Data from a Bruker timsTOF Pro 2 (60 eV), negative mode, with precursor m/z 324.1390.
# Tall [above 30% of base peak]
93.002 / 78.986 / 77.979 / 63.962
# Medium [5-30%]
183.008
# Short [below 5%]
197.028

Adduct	[M-H]-
Neutral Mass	325.1460
Precursor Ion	C15H22N3O3S-
Fragments	93.002 C2H5O2S-, 78.986 CH3O2S-, 77.979 CH2O2S-, 63.962 O2S-
Formula	C15H23N3O3S
Rdbe	6
Groups	amide; aniline nitrogen; pyridine; piperidine
Smiles	CC1CCN(c2ccc(C(=O)NCCS(C)(=O)=O)cn2)CC1
Name	N-(2-methanesulfonylethyl)-6-(4-methylpiperidin-1-yl)pyridine-3-carboxamide
